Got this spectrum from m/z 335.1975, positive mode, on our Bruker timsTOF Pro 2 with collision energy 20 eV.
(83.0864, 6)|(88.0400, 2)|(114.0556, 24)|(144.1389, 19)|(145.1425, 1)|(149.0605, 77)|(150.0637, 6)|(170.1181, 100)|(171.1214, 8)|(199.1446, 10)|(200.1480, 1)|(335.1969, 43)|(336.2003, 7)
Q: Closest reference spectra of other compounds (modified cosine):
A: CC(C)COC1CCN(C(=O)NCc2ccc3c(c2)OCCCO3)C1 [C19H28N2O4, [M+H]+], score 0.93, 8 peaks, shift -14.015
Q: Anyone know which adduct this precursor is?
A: [M+H]+
Q: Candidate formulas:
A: C16H31O5P (-2.1 ppm), C18H26N2O4 (+2.9 ppm), C12H27N6O3P (+6.0 ppm), C13H26F4N2O3 (+6.8 ppm), C23H26O2 (-9.1 ppm); 28 CHNOPSFCl formulas within 10 ppm
Q: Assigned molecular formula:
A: C18H26N2O4
Q: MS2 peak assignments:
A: 199.1446 C10H19N2O2+; 170.1181 C9H16NO2+; 149.0605 C9H9O2+; 144.1389 C8H18NO+; 114.0556 C5H8NO2+; 83.0864 C6H11+
Q: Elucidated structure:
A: C(C(C)C)C1COCCN1C(=O)NCc1ccc2c(c1)OCCO2
